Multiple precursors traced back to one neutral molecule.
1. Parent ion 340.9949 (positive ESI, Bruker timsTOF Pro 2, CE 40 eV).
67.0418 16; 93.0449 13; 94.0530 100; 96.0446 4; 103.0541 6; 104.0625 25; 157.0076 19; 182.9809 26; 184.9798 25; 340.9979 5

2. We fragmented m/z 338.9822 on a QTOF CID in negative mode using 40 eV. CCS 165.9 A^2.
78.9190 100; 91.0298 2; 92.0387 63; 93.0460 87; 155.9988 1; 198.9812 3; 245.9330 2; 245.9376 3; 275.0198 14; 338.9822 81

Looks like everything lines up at 339.9876 from 340.9949 as [M+H]+, 339.9895 from 338.9822 as [M-H]- neutral.
Formula	C13H13BrN2O2S
Fragments	from the [M-H]- precursor, 93.0460 C5H5N2-; 92.0387 C5H4N2-; 78.9190 Br-
Smiles	Cc1cc(S(=O)(=O)Nc2ccncc2)c(C)cc1Br
